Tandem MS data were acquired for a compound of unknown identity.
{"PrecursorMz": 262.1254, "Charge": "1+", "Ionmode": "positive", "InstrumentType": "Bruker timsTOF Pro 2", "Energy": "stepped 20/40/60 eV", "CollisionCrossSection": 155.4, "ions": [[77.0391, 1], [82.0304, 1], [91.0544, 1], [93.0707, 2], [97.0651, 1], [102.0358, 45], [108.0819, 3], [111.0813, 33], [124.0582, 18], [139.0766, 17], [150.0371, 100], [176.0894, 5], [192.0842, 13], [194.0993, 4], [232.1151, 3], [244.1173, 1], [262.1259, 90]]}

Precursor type [M+H]+; M(neutral) = 262.1254 - 1.0073 = 261.1181 Da.
11 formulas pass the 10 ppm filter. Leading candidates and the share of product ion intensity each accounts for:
C12H17F2NO3 +1.8 ppm, 100%
C15H19NOS -2.3 ppm, 84%
C15H16FNO2 +6.2 ppm, 92%
Second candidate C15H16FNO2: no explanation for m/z 124.0582. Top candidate C12H17F2NO3: C4H8F2NO+.
C12H17F2NO3 explains the most fragment signal, so it is taken as the formula (+1.8 ppm, 4 rings plus double bonds).
Working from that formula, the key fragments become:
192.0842 C8H12F2NO2+, loss of C4H6O
150.0371 C5H6F2NO2+, loss of C7H12O
124.0582 C4H8F2NO+, loss of C8H10O2
111.0813 C7H11O+, loss of C5H7F2NO2
102.0358 C4H5FNO+, loss of C8H13FO2
Structural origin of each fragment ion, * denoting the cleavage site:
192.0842 *CCC(*)C(=O)N1CC(OC(F)F)C1
150.0371 *C(=O)N1CC(OC(F)F)C1
124.0582 *N1CC(OC(F)F)C1
111.0813 *C1CCOC1C(=C)C
Identity: rac-3-(difluoromethoxy)-1-[(2R,3S)-2-(prop-1-en-2-yl)oxolane-3-carbonyl]azetidine, C12H17F2NO3, structure C=C(C)C1OCCC1C(=O)N1CC(OC(F)F)C1.
Stereochemical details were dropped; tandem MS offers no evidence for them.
